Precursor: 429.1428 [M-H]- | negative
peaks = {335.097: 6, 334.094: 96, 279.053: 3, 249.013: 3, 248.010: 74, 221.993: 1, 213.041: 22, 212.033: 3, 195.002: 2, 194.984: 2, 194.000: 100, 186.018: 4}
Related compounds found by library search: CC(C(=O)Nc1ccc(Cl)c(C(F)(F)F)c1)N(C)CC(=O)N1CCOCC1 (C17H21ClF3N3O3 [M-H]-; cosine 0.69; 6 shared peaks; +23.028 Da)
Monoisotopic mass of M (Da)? 430.1496
Candidate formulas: C20H26Cl2F2N4 (-0.4 ppm), C13H28ClN6O6P (+1.0 ppm), C18H22ClF3N6O (+1.2 ppm), C14H23N8O6P (+5.3 ppm), C14H27ClN4O9 (+8.0 ppm); 211 CHNOPSFCl formulas within 10 ppm
Neutral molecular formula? C18H22ClF3N6O
State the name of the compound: N-[4-chloro-3-(trifluoromethyl)phenyl]-2-{4-[(5-methyl-1H-1,2,4-triazol-3-yl)methyl]piperazin-1-yl}propanamide
Predicted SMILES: Cc1nc(CN2CCN(C(C)C(=O)Nc3ccc(Cl)c(C(F)(F)F)c3)CC2)n[nH]1
Which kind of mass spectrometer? Bruker timsTOF Pro 2
Which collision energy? 60 eV
Collision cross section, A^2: 196.4
